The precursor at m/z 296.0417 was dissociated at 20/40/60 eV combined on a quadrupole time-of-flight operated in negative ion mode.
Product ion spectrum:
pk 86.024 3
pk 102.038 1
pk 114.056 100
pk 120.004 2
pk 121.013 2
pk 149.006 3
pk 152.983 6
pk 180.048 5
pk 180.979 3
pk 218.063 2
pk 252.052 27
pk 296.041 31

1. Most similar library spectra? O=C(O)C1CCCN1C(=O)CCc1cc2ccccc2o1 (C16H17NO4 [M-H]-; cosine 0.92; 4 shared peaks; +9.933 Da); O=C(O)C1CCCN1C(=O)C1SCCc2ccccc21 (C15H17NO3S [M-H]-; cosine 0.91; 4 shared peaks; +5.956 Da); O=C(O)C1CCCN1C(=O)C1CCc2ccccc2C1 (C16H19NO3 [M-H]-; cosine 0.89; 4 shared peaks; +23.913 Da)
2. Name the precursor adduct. [M-H]-
3. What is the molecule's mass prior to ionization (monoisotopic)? 297.0493
4. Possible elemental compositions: C13H15NO3S2 (-1.2 ppm), C10H13F2NO5S (+2.4 ppm), C7H12ClF4N3O3 (-4.6 ppm), C8H10F3N5O2S (-5.9 ppm), C9H15NO8S (-9.6 ppm); 49 CHNOPSFCl formulas within 10 ppm
5. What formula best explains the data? C13H15NO3S2
6. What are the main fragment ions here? 252.052 C12H14NOS2-, 180.048 C9H10NOS-, 152.983 C7H5S2-, 149.006 C8H5OS-, 114.056 C5H8NO2-
7. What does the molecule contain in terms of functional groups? carboxylic acid; amide; thioether; thiophene
8. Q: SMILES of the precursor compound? O=C(O)CN(C(=O)C1SCCc2sccc21)C1CC1
